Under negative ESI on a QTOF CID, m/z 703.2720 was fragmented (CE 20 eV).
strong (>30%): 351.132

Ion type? [2M-H]-
Molecular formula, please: C18H19F3N2O2
